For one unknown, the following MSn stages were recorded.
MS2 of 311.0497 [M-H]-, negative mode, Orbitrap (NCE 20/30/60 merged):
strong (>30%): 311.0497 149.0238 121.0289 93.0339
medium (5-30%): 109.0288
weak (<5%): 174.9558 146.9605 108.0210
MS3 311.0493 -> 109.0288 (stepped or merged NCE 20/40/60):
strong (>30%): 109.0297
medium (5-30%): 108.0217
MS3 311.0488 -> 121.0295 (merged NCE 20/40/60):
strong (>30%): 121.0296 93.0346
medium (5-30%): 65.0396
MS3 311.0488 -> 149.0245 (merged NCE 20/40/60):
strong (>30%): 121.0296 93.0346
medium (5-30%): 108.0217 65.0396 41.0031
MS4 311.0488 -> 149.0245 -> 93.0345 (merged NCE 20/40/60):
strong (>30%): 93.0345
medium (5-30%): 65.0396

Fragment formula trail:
C16H11N2O3S- -(C10H6N2OS)-> C6H5O2-
C16H11N2O3S- -(C9H6N2OS)-> C7H5O2-
C16H11N2O3S- -(C8H6N2S)-> C8H5O3- -(C2O2)-> C6H5O-
1. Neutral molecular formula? C16H12N2O3S
2. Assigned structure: O=C(Nc1ccc2ncsc2c1)C1COc2ccccc2O1
